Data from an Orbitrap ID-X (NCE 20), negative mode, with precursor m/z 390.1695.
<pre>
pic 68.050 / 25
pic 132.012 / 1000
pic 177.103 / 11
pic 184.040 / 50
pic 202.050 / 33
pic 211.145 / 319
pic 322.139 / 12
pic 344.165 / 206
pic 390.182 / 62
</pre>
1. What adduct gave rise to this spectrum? [M+HCOO]-
2. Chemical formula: C15H27N3O4S
3. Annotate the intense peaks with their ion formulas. 344.165 C15H26N3O4S-, 211.145 C11H19N2O2-, 132.012 C4H6NO2S-
4. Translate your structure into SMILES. C1(C)(C)CN(C(=O)CC2(C)CCS(=O)(=O)N2)CC(=O)N1C(C)C
